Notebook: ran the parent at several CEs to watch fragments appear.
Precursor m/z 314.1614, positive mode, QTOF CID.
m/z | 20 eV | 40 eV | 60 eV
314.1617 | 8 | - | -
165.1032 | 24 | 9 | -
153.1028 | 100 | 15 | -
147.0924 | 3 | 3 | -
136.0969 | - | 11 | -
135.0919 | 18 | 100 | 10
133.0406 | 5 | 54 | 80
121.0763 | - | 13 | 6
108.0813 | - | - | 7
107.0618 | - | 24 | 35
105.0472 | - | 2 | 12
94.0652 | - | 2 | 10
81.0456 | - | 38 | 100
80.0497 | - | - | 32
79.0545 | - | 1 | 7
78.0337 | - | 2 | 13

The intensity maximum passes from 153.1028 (C8H13N2O+) at low energy to 81.0456 (C4H5N2+) at high energy.
Question: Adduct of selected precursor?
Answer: [M+H]+
Question: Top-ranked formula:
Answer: C16H19N5O2
Question: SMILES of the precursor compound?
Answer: Cn1c(C#N)ccc1C(=O)NCC1CCCOC1c1ccn[nH]1
Question: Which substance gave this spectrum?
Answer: 5-cyano-1-methyl-N-{[(2R,3S)-2-(1H-pyrazol-5-yl)oxan-3-yl]methyl}-1H-pyrrole-2-carboxamide
